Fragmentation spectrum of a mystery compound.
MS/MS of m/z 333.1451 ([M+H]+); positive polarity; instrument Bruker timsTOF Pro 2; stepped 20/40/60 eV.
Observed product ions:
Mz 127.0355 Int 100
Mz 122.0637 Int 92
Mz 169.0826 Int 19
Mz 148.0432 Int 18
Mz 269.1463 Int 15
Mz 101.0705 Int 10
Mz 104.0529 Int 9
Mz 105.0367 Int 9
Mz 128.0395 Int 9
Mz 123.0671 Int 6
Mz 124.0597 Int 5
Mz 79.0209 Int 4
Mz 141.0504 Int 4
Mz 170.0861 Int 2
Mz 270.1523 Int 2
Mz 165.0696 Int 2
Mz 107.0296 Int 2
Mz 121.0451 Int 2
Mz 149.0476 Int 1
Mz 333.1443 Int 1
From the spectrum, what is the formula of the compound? C15H22F2N2O2S. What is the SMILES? CC(CS(C)=O)NC(=O)NC(c1ccc(F)cc1F)C(C)C.
